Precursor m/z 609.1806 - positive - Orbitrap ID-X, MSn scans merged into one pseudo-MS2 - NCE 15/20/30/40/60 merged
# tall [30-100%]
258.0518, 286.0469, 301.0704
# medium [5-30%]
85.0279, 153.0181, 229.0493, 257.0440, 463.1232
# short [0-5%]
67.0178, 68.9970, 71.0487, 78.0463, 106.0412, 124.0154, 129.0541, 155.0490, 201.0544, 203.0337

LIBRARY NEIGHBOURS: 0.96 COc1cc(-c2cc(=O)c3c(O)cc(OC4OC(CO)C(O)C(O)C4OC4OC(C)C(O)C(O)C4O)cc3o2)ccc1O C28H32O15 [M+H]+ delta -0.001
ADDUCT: [M+H]+
FORMULA: C28H32O15
FRAGMENTS: 463.1232 C22H23O11+; 301.0704 C16H13O6+; 286.0469 C15H10O6+; 258.0518 C14H10O5+; 153.0181 C7H5O4+
NEUTRAL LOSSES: C6H10O4 (an anhydro-deoxyhexose) to 463.1232
NP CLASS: Shikimates and Phenylpropanoids; Flavonoids
SMILES: COc1ccc(-c2cc(=O)c3c(O)cc(OC4OC(COC5OC(C)C(O)C(O)C5O)C(O)C(O)C4O)cc3o2)cc1O
NAME: diosmin
